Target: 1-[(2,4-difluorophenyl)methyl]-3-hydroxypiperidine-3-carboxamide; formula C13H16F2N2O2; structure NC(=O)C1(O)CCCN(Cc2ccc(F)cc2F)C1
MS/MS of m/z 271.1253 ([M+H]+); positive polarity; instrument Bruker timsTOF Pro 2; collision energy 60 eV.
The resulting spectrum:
intense, above 30% of base peak: 127.0359 [C7H5F2+]. moderate, 5-30%: 101.0200,107.0297 [C7H4F+]. faint, below 5%: 77.0388 [C6H5+].
